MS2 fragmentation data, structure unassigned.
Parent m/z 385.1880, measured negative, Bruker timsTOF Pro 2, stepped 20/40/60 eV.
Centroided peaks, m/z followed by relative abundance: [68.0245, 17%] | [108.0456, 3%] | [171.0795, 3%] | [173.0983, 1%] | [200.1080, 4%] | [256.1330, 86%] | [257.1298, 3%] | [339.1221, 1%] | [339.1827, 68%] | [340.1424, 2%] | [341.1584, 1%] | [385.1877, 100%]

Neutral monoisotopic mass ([M+HCOO]-): 385.1880 - 44.9982 = 340.1898 Da
34 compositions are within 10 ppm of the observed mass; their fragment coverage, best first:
C19H24N4O2 -0.4 ppm, 100%
C12H21FN10O +4.2 ppm, 100%
C17H23F3N4 +6.8 ppm, 100%
C15H20N10 +7.5 ppm, 100%
Candidates C19H24N4O2 and C15H20N10 explain the spectrum equally; C19H24N4O2 is correct (-0.4 ppm, RDBE 10).
What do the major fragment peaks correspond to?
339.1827 C19H23N4O2-, loss of formic acid from the adduct (CH2O2)
256.1330 C16H18NO2-, loss of C4H7N3O2
200.1080 C13H14NO-, loss of C7H11N3O3
108.0456 C6H6NO-, loss of C14H19N3O3
68.0245 C2H2N3-, loss of C18H23NO4
Suggested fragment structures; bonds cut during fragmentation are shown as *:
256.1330 *C1(O)CCN(C(=O)C2(Cc3ccccc3)CCC2)C1
68.0245 *n1ccnn1
On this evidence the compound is 1-(1-benzylcyclobutanecarbonyl)-3-[(1H-1,2,3-triazol-1-yl)methyl]pyrrolidin-3-ol (C19H24N4O2), SMILES O=C(N1CCC(O)(Cn2ccnn2)C1)C1(Cc2ccccc2)CCC1.
